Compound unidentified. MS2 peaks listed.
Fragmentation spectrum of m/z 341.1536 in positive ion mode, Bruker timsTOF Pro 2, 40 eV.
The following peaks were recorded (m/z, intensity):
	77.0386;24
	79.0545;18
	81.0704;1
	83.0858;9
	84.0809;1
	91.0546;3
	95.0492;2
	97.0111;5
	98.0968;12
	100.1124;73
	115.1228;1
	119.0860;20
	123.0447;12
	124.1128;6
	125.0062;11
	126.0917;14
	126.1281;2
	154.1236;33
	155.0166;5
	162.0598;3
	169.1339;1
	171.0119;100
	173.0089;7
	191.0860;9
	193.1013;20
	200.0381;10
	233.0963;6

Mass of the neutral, [M+H]+ basis: 341.1536 - 1.0073 = 340.1463 Da
Within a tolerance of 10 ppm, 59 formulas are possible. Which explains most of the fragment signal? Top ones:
C14H18F2N6O2 +1.2 ppm, 92%
C16H24N2O4S +1.9 ppm, 98%
C10H25N6O3PS +4.9 ppm, 96%
With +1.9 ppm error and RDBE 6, C16H24N2O4S fits the fragments better than the alternatives.
Interpretation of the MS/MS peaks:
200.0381 C8H10NO3S+, loss of C8H15NO
171.0119 C7H7O3S+, loss of C9H18N2O
154.1236 C9H16NO+, loss of C7H9NO3S
126.0917 C7H12NO+, loss of C9H13NO3S
125.0062 C6H5OS+, loss of C10H20N2O3
100.1124 C6H14N+, loss of C10H11NO4S
98.0968 C6H12N+, loss of C10H13NO4S
79.0545 C6H7+, loss of C10H18N2O4S
77.0386 C6H5+, loss of C10H20N2O4S; phenyl
Structure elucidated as COc1ccccc1S(=O)(=O)NCCC(=O)N1CCCC(C)C1; its formula is C16H24N2O4S.
